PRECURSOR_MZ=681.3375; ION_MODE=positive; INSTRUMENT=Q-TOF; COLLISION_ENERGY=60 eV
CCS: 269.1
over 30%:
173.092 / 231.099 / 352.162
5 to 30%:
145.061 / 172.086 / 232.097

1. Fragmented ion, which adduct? [2M+Na]+
2. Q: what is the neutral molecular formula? C18H23N3O3
3. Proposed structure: COC(=O)C1CCc2nnc(COc3cc(C)ccc3C)n2CC1
